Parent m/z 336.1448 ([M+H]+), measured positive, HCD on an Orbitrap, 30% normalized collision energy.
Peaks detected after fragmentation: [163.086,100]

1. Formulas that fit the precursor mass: C9H23ClFN5O5 (+1.0 ppm), C14H22FNO7 (-1.5 ppm), C18H17N5O2 (-2.1 ppm), C11H22F4N3O2P (-3.1 ppm), C11H23F2NO8 (-4.9 ppm); 25 CHNOPSFCl formulas within 5 ppm
2. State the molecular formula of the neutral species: C18H17N5O2
3. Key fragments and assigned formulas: 163.086 C9H11N2O+
4. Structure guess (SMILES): c1nc2ccccc2nc1C(=O)NC1CCc2nn(C)c(=O)cc2C1
5. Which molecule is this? N-(2-methyl-3-oxo-2,3,5,6,7,8-hexahydrocinnolin-6-yl)quinoxaline-2-carboxamide
